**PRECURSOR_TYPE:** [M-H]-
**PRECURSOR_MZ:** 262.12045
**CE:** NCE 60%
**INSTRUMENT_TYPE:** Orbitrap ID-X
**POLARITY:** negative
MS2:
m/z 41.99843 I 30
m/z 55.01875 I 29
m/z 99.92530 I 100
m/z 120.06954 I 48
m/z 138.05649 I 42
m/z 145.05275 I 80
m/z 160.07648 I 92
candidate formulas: C10H18FN3O4 (-1.5 ppm), C13H17N3O3 (+2.8 ppm), C11H22NO4P (-3.5 ppm), C11H19F2N3S (+3.6 ppm); 5 CHNOPSFCl formulas within 5 ppm
formula: C13H17N3O3
diagnostic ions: 41.99843 = cyanate
groups: carboxylic acid, lactam, pyrazole
smiles: Cc1c(C2C(C(=O)O)CC(=O)N2C2CC2)cnn1C
